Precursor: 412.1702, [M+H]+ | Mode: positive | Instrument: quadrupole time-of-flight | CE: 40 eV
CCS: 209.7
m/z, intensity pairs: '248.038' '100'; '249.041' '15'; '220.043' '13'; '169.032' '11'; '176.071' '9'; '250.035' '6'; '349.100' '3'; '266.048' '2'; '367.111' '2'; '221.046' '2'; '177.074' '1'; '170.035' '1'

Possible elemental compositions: C22H25N3O3S (+3.1 ppm), C10H25F4N9S2 (+4.6 ppm), C16H26N7O2PS (+5.6 ppm), C15H28F2N5O2PS (-9.8 ppm); 127 CHNOPSFCl formulas within 10 ppm. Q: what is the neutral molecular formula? C22H25N3O3S. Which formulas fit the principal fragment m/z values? 248.038 C12H10NO3S+, 220.043 C11H10NO2S+. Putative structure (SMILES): COc1ccc(-c2nc(C(=O)NCC(c3ccccc3)N(C)C)cs2)cc1OC.
